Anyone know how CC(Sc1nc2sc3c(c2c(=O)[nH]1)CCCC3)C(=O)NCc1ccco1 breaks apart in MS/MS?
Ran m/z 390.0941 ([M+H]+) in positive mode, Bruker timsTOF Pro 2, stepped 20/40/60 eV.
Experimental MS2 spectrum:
mz,intensity,formula
390.094,2,C18H20N3O3S2+
295.038,10,
293.042,100,C13H13N2O2S2+
267.043,2,
265.046,18,C12H13N2OS2+
208.061,6,
206.064,98,
205.044,3,C10H9N2OS+
178.033,6,
81.034,28,C5H5O+
